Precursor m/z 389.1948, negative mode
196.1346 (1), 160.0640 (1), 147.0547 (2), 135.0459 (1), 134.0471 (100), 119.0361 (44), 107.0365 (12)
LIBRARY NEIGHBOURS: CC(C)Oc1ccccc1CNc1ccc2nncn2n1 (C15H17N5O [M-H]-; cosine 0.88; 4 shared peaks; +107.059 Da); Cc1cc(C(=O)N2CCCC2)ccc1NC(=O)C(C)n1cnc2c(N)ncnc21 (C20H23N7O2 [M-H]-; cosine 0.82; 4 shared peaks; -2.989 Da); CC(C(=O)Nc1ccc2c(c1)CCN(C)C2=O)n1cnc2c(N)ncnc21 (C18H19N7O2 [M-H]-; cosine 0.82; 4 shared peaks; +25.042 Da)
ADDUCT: [M+HCOO]-
CANDIDATE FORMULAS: C17H24N6O2 (+1.5 ppm), C14H28ClF3N4 (+3.3 ppm), C22H26F2O (+4.1 ppm), C19H30F2OS (-5.7 ppm); 38 CHNOPSFCl formulas within 10 ppm
FORMULA: C17H24N6O2
FRAGMENTS: 134.0471 C5H4N5-; 119.0361 C5H3N4-
SMILES: CC1(C)CC(NC(=O)C2CCN(c3ccc4nncn4n3)CC2)CO1
INSTRUMENT: Bruker timsTOF Pro 2
COLLISION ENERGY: 60 eV
CCS: 203.1
